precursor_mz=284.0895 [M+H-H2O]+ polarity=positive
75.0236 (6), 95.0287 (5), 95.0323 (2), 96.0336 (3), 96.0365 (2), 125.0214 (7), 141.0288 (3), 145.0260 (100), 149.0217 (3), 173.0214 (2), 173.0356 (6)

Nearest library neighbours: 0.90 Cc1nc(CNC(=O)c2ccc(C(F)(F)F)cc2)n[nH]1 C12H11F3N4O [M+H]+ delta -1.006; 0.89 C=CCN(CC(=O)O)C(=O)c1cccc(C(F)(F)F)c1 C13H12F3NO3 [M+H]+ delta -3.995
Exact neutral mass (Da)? 301.0926
Elemental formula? C14H14F3NO3
Fragmentation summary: 145.0260 C7H4F3+
How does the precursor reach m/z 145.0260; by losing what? C7H9NO2
What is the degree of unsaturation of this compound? 7
Inferred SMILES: C1CCN(C(=O)c2ccc(C(F)(F)F)cc2)CC1C(=O)O
Best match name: 1-[4-(trifluoromethyl)benzoyl]piperidine-3-carboxylic acid
Which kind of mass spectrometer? Bruker timsTOF Pro 2
Which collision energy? 60 eV
CCS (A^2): 157.4
